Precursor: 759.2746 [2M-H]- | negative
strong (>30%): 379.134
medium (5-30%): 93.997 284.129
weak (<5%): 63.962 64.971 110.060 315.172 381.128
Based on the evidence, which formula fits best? C18H24N2O5S. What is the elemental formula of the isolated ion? C36H47N4O10S2-. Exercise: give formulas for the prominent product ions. 379.134 C18H23N2O5S-, 284.129 C17H18NO3-, 93.997 CH4NO2S-. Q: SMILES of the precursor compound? CCCOc1ccc(CNC(=O)c2cc(S(=O)(=O)NC)oc2C)c(C)c1. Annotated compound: 2-methyl-N-[(2-methyl-4-propoxyphenyl)methyl]-5-(methylsulfamoyl)furan-3-carboxamide. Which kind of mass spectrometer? Bruker timsTOF Pro 2. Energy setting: 20/40/60 eV combined. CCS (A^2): 267.5.
